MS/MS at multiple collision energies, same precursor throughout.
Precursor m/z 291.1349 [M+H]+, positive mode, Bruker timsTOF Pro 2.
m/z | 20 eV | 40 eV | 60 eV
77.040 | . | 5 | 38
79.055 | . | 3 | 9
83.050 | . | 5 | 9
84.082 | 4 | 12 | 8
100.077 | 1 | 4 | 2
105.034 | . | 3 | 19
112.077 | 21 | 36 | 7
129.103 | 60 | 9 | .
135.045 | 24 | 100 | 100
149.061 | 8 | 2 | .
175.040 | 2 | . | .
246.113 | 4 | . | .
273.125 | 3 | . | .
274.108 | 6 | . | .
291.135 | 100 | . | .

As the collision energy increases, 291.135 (C15H19N2O4+) gives way to 135.045 (C8H7O2+) as the dominant ion.
Label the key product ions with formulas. 135.045 C8H7O2+; 129.103 C6H13N2O+; 112.077 C6H10NO+; 105.034 C7H5O+; 84.082 C5H10N+; 77.040 C6H5+. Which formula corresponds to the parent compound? C15H18N2O4. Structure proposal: CC1CN(C(=O)Cc2ccc3c(c2)OCO3)CC1C(N)=O.
